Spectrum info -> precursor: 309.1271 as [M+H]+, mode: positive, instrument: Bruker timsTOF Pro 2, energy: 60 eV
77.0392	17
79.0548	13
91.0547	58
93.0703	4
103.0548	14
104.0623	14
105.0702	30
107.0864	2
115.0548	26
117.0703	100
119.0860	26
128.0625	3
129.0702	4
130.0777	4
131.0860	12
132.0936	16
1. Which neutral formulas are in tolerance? C13H14F2N6O (+0.4 ppm), C15H20N2O3S (+1.2 ppm), C12H19ClF2N4O (-5.6 ppm), C13H17FN6S (-6.9 ppm); 43 CHNOPSFCl formulas within 10 ppm
2. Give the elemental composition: C15H20N2O3S
3. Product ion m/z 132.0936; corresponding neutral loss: C5H9N2O3S
4. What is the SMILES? Cc1ccc(C(C)(C)C)cc1S(=O)(=O)Nc1cnoc1C
